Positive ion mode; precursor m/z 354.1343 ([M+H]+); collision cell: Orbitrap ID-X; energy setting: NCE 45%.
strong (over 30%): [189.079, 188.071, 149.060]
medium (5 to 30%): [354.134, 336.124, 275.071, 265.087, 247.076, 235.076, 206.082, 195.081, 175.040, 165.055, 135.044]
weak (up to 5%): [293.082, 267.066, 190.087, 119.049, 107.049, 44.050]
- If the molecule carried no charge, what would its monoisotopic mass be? 353.1263
- Major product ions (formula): 336.124 C20H18NO4+, 275.071 C18H11O3+, 135.044 C8H7O2+
- Propose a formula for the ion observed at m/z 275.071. C18H11O3+
- Losses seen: H2O (water) to 336.124
- What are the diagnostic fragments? 135.044 = methylenedioxybenzyl or methoxybenzoyl; 107.049 = hydroxybenzyl
- Neutral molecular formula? C20H19NO5
- Which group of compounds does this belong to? Alkaloids and derivatives / Protopine alkaloids
- Groups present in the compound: ketone, tertiary amine, benzene ring
- Chemical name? Pseudoprotopine
- Inferred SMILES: C1CN(C)Cc2cc3c(cc2CC(=O)c2cc4c(cc21)OCO4)OCO3
